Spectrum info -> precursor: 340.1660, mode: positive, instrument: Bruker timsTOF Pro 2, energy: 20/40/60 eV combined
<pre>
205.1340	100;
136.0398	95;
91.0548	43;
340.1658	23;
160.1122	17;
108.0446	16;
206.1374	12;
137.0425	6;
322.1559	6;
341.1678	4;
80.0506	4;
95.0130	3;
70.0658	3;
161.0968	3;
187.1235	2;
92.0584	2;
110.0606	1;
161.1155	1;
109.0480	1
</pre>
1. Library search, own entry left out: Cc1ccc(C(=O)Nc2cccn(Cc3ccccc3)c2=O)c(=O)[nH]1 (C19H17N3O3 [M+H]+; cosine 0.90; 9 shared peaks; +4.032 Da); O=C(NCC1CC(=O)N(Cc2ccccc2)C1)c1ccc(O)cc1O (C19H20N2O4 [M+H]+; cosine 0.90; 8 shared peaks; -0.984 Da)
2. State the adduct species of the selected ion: [M+H]+
3. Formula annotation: C19H21N3O3
4. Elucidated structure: Cc1nc(O)ccc1C(=O)NC1CCCN(Cc2ccccc2)C1=O
5. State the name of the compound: N-(1-benzyl-2-oxopiperidin-3-yl)-6-hydroxy-2-methylpyridine-3-carboxamide
